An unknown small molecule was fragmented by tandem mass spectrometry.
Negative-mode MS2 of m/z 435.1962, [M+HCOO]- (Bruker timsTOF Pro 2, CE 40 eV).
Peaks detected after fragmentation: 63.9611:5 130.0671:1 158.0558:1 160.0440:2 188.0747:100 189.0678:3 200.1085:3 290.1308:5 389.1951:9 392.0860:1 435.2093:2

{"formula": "C21H30N2O3S", "smiles": "O=C(NC1CCC(c2ccccc2)CC1)N1CCCC2(CCS(=O)(=O)C2)C1"}
